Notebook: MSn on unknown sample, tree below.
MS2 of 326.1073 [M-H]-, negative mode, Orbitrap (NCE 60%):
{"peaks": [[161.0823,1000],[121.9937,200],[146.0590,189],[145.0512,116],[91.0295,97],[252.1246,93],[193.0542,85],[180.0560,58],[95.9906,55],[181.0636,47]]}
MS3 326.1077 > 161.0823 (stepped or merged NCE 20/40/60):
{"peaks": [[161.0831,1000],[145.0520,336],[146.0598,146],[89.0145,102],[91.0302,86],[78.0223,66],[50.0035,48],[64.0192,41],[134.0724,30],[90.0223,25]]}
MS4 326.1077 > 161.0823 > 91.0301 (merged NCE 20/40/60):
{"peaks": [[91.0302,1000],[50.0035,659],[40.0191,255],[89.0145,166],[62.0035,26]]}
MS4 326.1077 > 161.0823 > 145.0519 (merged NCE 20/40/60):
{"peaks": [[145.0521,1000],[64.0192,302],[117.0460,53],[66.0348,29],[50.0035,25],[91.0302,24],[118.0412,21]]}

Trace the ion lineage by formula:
C16H16N5OS- -(C8H7NOS)-> C8H9N4- -(CH4)-> C7H5N4-
1. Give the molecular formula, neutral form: C16H17N5OS
2. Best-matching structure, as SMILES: CC(C)c1nnc2ccc(SCC(=O)Nc3ccccc3)nn12
